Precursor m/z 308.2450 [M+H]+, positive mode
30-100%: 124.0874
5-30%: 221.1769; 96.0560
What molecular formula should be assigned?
C16H29N5O
What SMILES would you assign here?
CCn1nc(C)c(CN2CCCCC2CN2CCOCC2)n1
Instrument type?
Bruker timsTOF Pro 2
Energy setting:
40 eV
CCS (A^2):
171.1
